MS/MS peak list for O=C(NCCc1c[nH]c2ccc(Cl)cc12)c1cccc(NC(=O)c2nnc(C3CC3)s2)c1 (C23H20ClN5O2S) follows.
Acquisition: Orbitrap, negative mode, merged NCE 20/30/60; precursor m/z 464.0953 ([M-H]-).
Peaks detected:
338.0699 | 100% "C18H13ClN3O2-"; 57.9751 | 51%; 161.0348 | 27%; 41.9980 | 12% "CNO-"
